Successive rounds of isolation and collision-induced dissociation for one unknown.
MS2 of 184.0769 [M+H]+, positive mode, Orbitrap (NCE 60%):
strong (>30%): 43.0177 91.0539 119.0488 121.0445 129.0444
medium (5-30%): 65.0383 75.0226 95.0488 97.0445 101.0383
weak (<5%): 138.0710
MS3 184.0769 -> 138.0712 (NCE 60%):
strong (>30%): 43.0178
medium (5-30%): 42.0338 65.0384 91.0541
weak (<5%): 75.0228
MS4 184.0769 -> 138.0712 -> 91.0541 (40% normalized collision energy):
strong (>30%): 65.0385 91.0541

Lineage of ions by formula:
C9H11FNO2+ -(CH2O2)-> C8H9FN+ -(CH2FN)-> C7H7+
What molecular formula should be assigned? C9H10FNO2. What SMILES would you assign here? CC(N)(C(=O)O)c1ccccc1F.
